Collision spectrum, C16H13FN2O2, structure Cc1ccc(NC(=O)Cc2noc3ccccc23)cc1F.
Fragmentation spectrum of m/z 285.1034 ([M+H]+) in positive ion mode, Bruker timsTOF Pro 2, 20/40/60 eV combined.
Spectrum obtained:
high (>30%): 77.0386 [C6H5+], 126.0718 [C7H9FN+], 132.0448 [C8H6NO+], 160.0399 [C9H6NO2+]. mid (5-30%): 102.0340 [C7H4N+], 104.0497 [C7H6N+], 111.0481 [C6H6FN+], 267.0931 [C16H12FN2O+].
